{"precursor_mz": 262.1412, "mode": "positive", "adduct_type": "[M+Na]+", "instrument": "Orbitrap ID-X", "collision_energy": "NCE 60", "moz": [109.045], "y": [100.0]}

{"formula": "C13H21NO3"}
